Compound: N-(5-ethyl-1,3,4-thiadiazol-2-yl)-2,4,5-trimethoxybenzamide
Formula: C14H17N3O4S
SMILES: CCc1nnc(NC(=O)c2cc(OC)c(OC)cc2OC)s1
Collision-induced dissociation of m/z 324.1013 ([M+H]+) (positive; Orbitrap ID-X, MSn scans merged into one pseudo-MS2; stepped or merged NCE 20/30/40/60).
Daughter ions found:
53.039 / 7%, 66.046 / 8%, 77.038 / 7% (C6H5+), 95.049 / 11%, 109.028 / 9%, 124.052 / 6% (C7H8O2+),
137.023 / 9%, 151.039 / 13% (C8H7O3+), 152.047 / 13% (C8H8O3+), 180.042 / 6% (C9H8O4+), 195.065 / 100% (C10H11O4+), 324.101 / 8% (C14H18N3O4S+)
